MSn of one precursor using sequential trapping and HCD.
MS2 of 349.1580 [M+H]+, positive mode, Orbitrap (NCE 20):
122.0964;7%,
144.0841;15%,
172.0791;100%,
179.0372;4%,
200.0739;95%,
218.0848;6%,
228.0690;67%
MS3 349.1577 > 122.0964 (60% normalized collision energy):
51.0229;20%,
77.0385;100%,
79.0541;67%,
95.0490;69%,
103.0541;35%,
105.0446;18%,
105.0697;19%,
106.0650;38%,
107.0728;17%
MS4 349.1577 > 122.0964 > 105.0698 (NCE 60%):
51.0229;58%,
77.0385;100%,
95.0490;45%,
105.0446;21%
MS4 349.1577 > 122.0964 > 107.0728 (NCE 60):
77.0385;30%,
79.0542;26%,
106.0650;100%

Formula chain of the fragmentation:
C18H25N2O3S+ -(C10H13NO3S)-> C8H12N+ -(H3N)-> C8H9+
C18H25N2O3S+ -(C10H13NO3S)-> C8H12N+ -(CH3)-> C7H9N+
Question: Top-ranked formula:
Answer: C18H24N2O3S
Question: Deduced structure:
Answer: CCC1SC(CC)C(=O)N(CC(=O)Nc2cccc(C)c2C)C1=O
